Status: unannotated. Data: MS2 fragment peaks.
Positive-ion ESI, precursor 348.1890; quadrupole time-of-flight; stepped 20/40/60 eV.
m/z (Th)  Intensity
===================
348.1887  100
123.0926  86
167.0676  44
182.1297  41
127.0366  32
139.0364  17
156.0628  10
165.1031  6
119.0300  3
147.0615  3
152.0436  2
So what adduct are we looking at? [M+H]+. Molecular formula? C19H23F2N3O. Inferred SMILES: Cc1nn(C)c(C)c1CCC(=O)NC1(c2ccc(F)cc2F)CCC1.
